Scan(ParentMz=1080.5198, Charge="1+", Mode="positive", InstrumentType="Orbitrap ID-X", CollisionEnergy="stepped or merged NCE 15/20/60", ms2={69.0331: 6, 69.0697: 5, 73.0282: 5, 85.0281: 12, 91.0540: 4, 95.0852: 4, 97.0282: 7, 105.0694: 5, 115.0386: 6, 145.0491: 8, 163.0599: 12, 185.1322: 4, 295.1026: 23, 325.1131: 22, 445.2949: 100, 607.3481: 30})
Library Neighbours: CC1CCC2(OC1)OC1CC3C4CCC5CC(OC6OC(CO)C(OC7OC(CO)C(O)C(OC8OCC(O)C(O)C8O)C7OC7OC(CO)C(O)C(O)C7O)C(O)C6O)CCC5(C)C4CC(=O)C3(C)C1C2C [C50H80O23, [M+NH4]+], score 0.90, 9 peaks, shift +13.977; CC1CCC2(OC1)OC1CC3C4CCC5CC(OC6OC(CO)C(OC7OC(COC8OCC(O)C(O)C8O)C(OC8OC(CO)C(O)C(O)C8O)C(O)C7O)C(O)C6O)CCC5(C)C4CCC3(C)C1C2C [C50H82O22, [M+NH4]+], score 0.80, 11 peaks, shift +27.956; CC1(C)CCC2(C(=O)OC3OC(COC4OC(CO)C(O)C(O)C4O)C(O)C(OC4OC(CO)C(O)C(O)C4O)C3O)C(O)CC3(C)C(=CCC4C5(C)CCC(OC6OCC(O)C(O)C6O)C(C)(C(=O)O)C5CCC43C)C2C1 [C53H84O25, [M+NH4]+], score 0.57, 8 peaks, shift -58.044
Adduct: [M+NH4]+
Formula: C50H78O24
Fragments: 607.3481 C33H51O10+, 445.2949 C27H41O5+, 325.1131 C12H21O10+, 163.0599 C6H11O5+, 145.0491 C6H9O4+, 115.0386 C5H7O3+, 97.0282 C5H5O2+, 85.0281 C4H5O2+
Class: Steroidal glycosides
Np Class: Terpenoids > Steroids
Groups: ketone; alcohol; glycoside; steroid-type tetracycle
Smiles: CC1CCC2(OC1)OC1CC3C4CCC5CC(OC6OC(CO)C(OC7OC(CO)C(O)C(OC8OCC(O)C(O)C8O)C7OC7OC(CO)C(O)C(O)C7O)C(O)C6O)C(O)CC5(C)C4=CC(=O)C3(C)C1C2C
Main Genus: Hosta
